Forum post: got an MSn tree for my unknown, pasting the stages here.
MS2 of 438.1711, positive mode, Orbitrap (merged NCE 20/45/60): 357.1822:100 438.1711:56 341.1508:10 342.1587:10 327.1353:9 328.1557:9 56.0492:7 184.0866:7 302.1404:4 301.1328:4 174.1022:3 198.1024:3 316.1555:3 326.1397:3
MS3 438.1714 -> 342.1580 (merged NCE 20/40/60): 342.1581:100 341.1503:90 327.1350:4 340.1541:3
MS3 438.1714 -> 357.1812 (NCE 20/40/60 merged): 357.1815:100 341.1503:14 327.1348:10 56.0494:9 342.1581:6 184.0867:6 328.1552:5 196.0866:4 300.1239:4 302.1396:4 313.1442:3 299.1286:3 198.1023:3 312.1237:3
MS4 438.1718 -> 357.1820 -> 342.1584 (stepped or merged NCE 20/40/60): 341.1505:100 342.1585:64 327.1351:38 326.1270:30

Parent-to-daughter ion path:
C21H24N7O2S+ -(CH6NO2S)-> C20H18N6+
C21H24N7O2S+ -(H3NO2S)-> C21H21N6+ -(CH3)-> C20H18N6+
Adduct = [M+H]+
Formula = C21H23N7O2S
Class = Organic nitrogen compounds > Organonitrogen compounds > Amines
Smiles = c1(Nc2nccc(N(C)c3ccc4c(C)n(C)nc4c3)n2)ccc(C)c(S(N)(=O)=O)c1
Name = Pazopanib
